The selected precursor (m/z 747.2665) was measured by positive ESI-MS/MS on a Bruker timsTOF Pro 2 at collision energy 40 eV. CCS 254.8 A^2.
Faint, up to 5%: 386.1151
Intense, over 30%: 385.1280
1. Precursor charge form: [2M+Na]+
2. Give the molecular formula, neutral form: C20H18N4O3
3. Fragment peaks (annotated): 385.1280 C20H18N4NaO3+
